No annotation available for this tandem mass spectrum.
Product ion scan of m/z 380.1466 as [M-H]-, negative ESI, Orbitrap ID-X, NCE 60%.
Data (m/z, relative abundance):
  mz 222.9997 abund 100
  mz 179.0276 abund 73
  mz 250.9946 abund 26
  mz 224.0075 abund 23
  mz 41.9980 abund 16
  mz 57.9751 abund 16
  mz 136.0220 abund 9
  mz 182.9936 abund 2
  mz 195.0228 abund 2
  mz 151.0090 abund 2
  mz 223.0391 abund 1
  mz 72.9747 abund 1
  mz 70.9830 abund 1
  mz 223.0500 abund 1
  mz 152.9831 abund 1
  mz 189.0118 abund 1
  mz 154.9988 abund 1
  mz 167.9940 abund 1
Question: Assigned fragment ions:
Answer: 250.9946 C10H7N2O2S2-; 224.0075 C9H8N2OS2-; 222.9997 C9H7N2OS2-; 179.0276 C8H7N2OS-; 41.9980 CNO-
Question: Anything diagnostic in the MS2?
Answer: 41.9980 = cyanate
Question: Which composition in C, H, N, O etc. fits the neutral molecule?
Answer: C18H27N3O2S2
Question: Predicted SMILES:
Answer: CCCCN(CCCC)C(=O)CSc1nc2sc(C)c(C)c2c(=O)[nH]1
